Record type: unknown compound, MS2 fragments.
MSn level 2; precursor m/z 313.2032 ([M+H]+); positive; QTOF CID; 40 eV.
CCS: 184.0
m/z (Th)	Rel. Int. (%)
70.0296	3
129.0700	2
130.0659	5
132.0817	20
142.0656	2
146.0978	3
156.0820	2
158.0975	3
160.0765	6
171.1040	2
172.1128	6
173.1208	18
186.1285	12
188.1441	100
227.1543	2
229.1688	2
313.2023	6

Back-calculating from [M+H]+, 313.2032 - 1.0073 yields a neutral mass of 312.1959 Da.
At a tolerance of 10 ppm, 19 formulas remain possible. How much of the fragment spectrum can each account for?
C18H24N4O +2.9 ppm, 100%
C8H22F2N10O +4.2 ppm, 98%
C11H21FN10 +7.9 ppm, 96%
Fragment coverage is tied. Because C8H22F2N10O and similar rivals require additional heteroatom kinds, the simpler C18H24N4O is chosen (+2.9 ppm; RDBE 9).
Which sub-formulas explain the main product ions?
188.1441 C13H18N+, loss of C5H7N3O
186.1285 C13H16N+, loss of C5H9N3O
173.1208 C12H15N+, loss of C6H10N3O
160.0765 C10H10NO+, loss of C8H15N3
132.0817 C9H10N+, loss of C9H15N3O
Give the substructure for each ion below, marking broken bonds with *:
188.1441 *N1CCc2ccc(C(C)(C)C)cc2C1
186.1285 *N1CCc2ccc(C(C)(C)C)cc2C1
160.0765 *C(=O)N1CCc2ccc(*)cc2C1
132.0817 *c1ccc2c(c1)CN(*)CC2
All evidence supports C18H24N4O with the connectivity CCn1nncc1C(=O)N1CCc2ccc(C(C)(C)C)cc2C1.
